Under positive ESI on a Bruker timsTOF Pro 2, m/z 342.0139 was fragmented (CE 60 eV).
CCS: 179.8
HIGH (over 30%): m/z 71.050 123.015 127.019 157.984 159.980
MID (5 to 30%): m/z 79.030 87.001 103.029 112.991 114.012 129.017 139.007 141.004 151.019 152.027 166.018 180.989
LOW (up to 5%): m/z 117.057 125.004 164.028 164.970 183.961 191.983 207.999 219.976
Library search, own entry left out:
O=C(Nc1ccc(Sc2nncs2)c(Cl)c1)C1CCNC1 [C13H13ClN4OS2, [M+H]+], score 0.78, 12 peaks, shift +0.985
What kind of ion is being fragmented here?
[M+H]+
Which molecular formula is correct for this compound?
C13H12ClN3O2S2
Propose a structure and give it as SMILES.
O=C(Nc1ccc(Sc2nncs2)c(Cl)c1)C1CCCO1
